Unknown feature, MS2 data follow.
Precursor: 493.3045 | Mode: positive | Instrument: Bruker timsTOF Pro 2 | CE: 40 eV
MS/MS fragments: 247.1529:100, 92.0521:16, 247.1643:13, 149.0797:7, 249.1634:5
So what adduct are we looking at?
[2M+H]+
So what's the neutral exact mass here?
246.1481
Major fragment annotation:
247.1529 C13H19N4O+
Chemical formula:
C13H18N4O
In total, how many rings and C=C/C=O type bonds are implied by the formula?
7
Name:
5-(2,2-dimethylpropyl)-N-[(pyridin-3-yl)methyl]-1,3,4-oxadiazol-2-amine
Inferred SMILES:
CC(C)(C)Cc1nnc(NCc2cccnc2)o1
